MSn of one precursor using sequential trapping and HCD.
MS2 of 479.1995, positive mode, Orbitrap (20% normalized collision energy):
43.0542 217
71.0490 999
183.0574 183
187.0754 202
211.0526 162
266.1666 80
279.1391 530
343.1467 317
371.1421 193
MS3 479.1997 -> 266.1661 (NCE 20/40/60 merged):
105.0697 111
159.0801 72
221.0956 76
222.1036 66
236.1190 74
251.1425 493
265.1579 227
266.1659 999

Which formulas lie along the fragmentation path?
C26H33ClFO5+ -(C7H11ClFO4)-> C19H22O+
{"adduct": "[M+H]+", "formula": "C26H32ClFO5", "class": "Lipids and lipid-like molecules > Steroids and steroid derivatives > Pregnane steroids", "smiles": "CCCC(=O)OC1(C(=O)CCl)C(C)CC2C3CCC4=CC(=O)C=CC4(C)C3(F)C(=O)CC21C", "name": "clobetasone butyrate"}
